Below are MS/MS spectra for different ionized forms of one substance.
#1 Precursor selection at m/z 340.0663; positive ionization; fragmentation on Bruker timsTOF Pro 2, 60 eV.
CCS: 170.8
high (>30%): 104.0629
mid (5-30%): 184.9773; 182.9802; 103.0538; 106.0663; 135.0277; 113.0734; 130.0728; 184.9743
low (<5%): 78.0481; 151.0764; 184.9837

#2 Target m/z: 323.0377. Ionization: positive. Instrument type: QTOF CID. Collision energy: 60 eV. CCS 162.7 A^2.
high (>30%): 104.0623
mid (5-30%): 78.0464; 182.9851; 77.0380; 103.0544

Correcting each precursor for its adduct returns 339.0590 from 340.0663 as [M+H]+, 339.0570 from 323.0377 as [M+H-NH3]+.
{"formula": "C14H18BrN3O2", "fragments": "from the [M+H]+ precursor, 182.9802 C8H8Br+; 106.0663 C7H8N+; 104.0629 C8H8+; 103.0538 C8H7+; 78.0481 C6H6+", "smiles": "CC(C(=O)NC1CCN(C(N)=O)C1)c1ccc(Br)cc1", "name": "3-[2-(4-bromophenyl)propanamido]pyrrolidine-1-carboxamide"}
